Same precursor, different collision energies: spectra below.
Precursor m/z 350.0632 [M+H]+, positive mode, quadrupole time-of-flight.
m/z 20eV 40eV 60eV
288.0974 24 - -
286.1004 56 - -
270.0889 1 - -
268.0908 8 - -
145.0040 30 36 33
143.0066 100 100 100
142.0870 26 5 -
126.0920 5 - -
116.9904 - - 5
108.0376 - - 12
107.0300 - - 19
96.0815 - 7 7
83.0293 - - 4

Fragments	143.0066 C7H5ClF+, 142.0870 C7H12NO2+, 108.0376 C7H5F+, 107.0300 C7H4F+
Formula	C14H17ClFNO4S
Smiles	CC1CN(S(=O)(=O)Cc2c(F)cccc2Cl)CCC1C(=O)O
Name	1-[(2-chloro-6-fluorophenyl)methanesulfonyl]-3-methylpiperidine-4-carboxylic acid
